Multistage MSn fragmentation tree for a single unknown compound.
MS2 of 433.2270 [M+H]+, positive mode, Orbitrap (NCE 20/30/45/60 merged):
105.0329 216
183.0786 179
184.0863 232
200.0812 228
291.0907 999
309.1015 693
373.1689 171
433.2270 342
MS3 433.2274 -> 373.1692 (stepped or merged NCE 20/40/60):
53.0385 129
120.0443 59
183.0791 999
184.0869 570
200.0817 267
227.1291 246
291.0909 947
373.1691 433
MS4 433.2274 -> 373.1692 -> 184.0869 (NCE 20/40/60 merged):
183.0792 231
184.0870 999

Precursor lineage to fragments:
C22H33N4O3S+ -(C3H8O)-> C19H25N4O2S+ -(C8H15NO2S)-> C11H10N3+
{"formula": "C22H32N4O3S", "smiles": "CCN(C1CCCCC1)S(=O)(=O)c1ccc(C(=O)Nc2cc(C)nn2C(C)C)cc1"}
